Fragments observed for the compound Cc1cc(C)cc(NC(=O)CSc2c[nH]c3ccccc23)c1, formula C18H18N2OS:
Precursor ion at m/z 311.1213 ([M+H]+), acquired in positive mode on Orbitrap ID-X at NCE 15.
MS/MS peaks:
122.096  0.34
148.022  0.10
160.076  0.37
162.037  0.02
190.032  1.00
194.064  0.06
277.134  0.02
311.122  0.27
